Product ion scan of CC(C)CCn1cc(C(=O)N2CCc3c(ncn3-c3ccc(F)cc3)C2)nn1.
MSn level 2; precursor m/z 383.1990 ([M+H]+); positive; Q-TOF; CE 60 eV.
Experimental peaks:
| m/z | rel. int. |
|---|---|
| 147.0597 | 208 |
| 148.0573 | 154 |
| 162.0720 | 213 |
| 174.0717 | 550 |
| 189.0832 | 999 |
| 200.0752 | 303 |
| 201.0826 | 482 |
| 216.0940 | 313 |
CCS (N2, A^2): 204.3
